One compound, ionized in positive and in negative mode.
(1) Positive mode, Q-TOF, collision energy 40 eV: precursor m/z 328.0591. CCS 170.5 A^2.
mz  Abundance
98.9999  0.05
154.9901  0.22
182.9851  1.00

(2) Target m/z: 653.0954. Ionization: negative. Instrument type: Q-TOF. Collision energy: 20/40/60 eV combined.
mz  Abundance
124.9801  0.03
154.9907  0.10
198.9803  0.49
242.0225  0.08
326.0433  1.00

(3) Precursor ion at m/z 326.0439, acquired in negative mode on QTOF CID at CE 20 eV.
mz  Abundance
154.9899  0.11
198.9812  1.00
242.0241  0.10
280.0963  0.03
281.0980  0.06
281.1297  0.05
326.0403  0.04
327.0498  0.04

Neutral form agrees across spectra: 327.0518 from 328.0591 as [M+H]+, 327.0513 from 653.0954 as [2M-H]-, 327.0512 from 326.0439 as [M-H]-.
Suggest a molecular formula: C14H14ClNO6. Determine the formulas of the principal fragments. from the [M+H]+ precursor, 182.9851 C8H4ClO3+; 154.9901 C7H4ClO2+; 98.9999 C5H4Cl+. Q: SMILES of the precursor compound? O=C(O)CC1CN(C(=O)c2cc(Cl)c3c(c2)OCO3)CCO1.
